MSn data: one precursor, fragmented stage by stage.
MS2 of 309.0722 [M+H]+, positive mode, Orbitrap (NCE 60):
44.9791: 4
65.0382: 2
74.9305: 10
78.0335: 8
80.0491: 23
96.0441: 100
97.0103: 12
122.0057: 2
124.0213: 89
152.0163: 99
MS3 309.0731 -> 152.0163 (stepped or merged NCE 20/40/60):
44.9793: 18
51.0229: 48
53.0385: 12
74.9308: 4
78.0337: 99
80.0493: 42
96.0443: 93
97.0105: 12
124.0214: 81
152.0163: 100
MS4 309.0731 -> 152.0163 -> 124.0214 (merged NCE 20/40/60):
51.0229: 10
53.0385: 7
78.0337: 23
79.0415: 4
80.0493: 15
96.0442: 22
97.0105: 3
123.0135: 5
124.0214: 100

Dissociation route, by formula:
C14H17N2O2S2+ -(C7H11NOS)-> C7H6NOS+ -(CO)-> C6H6NS+
Q: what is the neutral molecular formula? C14H16N2O2S2
Any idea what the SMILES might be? O=C(NCC(C)(O)c1cccs1)c1cccnc1SC
